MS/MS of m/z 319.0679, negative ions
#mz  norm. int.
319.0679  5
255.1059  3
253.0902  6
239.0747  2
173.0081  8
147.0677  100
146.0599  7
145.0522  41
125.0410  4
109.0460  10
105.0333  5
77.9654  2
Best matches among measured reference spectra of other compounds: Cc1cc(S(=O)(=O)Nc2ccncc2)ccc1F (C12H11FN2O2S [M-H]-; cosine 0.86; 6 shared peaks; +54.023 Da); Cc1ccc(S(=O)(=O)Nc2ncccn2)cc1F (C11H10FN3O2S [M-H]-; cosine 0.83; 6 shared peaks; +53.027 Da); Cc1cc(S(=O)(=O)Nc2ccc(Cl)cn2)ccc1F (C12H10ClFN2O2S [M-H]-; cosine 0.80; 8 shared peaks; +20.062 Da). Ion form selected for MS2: [M-H]-. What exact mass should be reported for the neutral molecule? 320.0743. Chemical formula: C14H13FN4O2S. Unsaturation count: 10. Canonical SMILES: Cc1nc2c(NS(=O)(=O)c3ccc(F)c(C)c3)cccn2n1. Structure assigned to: 4-FLUORO-3-METHYL-N-{2-METHYL-[1,2,4]TRIAZOLO[1,5-A]PYRIDIN-8-YL}BENZENE-1-SULFONAMIDE. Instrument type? Orbitrap ID-X. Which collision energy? 60% (normalized).
